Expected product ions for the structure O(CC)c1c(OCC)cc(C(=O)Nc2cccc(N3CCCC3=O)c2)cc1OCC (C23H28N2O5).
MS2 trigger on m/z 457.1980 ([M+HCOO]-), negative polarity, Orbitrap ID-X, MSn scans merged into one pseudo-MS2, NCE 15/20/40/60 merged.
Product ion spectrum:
strong [>30%]:
411.192
medium [5-30%]:
324.074, 353.113, 382.153
weak [<5%]:
44.998, 151.039, 169.050
